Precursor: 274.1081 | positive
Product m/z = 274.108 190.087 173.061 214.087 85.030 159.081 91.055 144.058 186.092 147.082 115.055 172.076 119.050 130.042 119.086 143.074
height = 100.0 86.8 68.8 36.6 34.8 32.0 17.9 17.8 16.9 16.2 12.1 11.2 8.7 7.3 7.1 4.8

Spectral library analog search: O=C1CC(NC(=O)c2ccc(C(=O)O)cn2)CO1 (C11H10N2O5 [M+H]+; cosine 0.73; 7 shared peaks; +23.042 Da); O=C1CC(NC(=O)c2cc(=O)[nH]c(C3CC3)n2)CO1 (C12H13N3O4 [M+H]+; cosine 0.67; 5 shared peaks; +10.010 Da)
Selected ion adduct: [M+H]+
Calc. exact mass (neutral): 273.1001
Formula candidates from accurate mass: C8H15N7O2S (+0.1 ppm), C8H21ClN3O3P (-0.3 ppm), C15H15NO4 (+2.6 ppm), C16H16FNS (+7.6 ppm), C10H21F2NOS2 (-8.9 ppm); 25 CHNOPSFCl formulas within 10 ppm
State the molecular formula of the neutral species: C15H15NO4
Major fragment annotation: 214.087 C13H12NO2+, 190.087 C11H12NO2+, 173.061 C11H9O2+, 91.055 C7H7+, 85.030 C4H5O2+
SMILES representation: c12ccc(CC)cc1c(C(=O)NC1COC(=O)C1)co2
Which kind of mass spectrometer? Bruker timsTOF Pro 2
Collision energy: stepped 20/40/60 eV
CCS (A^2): 161.4
